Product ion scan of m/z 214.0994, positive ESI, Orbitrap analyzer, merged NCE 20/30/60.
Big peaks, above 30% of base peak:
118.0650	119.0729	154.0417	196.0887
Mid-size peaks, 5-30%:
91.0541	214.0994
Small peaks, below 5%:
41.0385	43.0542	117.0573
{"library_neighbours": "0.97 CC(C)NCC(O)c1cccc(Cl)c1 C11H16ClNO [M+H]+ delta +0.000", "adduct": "[M+H]+", "neutral_mass": "213.0920", "candidate_formulas": "C11H16ClNO (+0.4 ppm), C6H13F2N3O3 (-1.8 ppm), C9H12FN3O2 (+3.6 ppm), C8H17ClFNO2 (-5.0 ppm); 6 CHNOPSFCl formulas within 5 ppm", "formula": "C11H16ClNO", "fragments": "196.0887 C11H15ClN+, 154.0417 C8H9ClN+, 119.0729 C8H9N+", "neutral_losses": "H2O (water) to 196.0887", "class": "Benzenoids > Benzene and substituted derivatives > Halobenzenes", "groups": "alcohol, secondary amine, benzene ring, aryl chloride", "smiles": "Clc1ccccc1C(O)CNC(C)C", "name": "Clorprenaline"}
